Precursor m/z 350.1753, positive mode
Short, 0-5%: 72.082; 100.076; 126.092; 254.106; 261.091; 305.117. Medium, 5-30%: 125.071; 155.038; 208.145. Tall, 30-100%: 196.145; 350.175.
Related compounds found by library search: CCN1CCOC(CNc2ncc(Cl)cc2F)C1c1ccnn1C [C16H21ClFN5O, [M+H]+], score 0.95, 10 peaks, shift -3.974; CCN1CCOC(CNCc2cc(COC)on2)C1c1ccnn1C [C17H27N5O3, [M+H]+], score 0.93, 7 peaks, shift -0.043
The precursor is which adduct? [M+H]+
Formula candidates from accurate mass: C14H24F5NO3 (+1.1 ppm), C17H24ClN5O (+3.1 ppm), C12H21F6N5 (-6.0 ppm), C18H19N7O (+8.3 ppm); 46 CHNOPSFCl formulas within 10 ppm
Anyone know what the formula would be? C17H24ClN5O
Ion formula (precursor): C17H25ClN5O+
Fragment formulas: 208.145 C11H18N3O+; 196.145 C10H18N3O+; 155.038 C7H8ClN2+; 126.092 C7H12NO+; 125.071 C6H9N2O+; 100.076 C5H10NO+; 72.082 C4H10N+
Are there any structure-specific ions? 100.076 = methylene-morpholinium
Which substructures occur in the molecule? tertiary amine, pyridine, morpholine, pyrazole, aryl chloride
Proposed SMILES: CCN1CCOC(CNc2nccc(C)c2Cl)C1c1ccnn1C
Name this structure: 3-chloro-N-{[(2S,3S)-4-ethyl-3-(1-methyl-1H-pyrazol-5-yl)morpholin-2-yl]methyl}-4-methylpyridin-2-amine
Which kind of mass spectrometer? Bruker timsTOF Pro 2
Collision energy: 20 eV
CCS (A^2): 180.6
